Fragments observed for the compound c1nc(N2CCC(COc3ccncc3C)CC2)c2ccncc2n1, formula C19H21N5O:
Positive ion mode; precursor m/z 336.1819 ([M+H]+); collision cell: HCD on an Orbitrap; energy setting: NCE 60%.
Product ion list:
strong (>30%): 159.0665 [C8H7N4+] 227.1293 [C13H15N4+]
medium (5-30%): 69.0698 [C5H9+] 79.0541 [C6H7+] 81.0697 [C6H9+] 110.0599 [C6H8NO+] 130.0399 [C7H4N3+] 132.0555 [C7H6N3+] 147.0665 [C7H7N4+] 173.0822 [C9H9N4+] 185.0822 [C10H9N4+] 199.0979 [C11H11N4+]
weak (<5%): 146.0712 171.0665 [C9H7N4+] 182.0715 [C11H8N3+] 210.1028 [C13H12N3+]
